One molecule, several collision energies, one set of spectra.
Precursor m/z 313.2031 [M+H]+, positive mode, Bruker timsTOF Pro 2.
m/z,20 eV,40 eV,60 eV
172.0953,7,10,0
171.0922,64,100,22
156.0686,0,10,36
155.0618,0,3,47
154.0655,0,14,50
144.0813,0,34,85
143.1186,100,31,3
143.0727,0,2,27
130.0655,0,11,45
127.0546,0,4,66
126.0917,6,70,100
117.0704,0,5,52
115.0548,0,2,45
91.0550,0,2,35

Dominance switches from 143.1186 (C7H15N2O+) to 126.0917 (C7H12NO+) across the collision energy range.
Q: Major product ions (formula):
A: 171.0922 C11H11N2+, 156.0686 C10H8N2+, 155.0618 C10H7N2+, 154.0655 C11H8N+, 143.1186 C7H15N2O+, 126.0917 C7H12NO+, 91.0550 C7H7+
Q: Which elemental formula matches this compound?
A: C18H24N4O
Q: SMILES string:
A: Cc1cccc(-c2[nH]ncc2CN2CCCC(CC(N)=O)C2)c1
